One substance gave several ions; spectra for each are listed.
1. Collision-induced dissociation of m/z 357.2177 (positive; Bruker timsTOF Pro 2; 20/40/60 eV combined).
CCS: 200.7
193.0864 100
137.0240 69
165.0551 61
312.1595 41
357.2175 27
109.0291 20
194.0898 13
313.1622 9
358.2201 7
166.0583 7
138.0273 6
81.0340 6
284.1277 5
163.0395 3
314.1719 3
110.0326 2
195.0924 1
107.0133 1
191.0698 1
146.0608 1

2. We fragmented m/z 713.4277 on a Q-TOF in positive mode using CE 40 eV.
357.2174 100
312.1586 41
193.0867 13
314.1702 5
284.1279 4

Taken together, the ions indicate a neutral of 356.2104 from 357.2177 as [M+H]+, 356.2102 from 713.4277 as [2M+H]+.
- Top-ranked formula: C21H28N2O3
- Exercise: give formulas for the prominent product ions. from the [2M+H]+ precursor, 357.2174 C21H29N2O3+, 312.1586 C19H22NO3+, 284.1279 C17H18NO3+, 193.0867 C11H13O3+
- Which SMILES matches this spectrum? CCOc1ccc(C(=O)Nc2cc(CN(C)C)ccc2C)cc1OCC
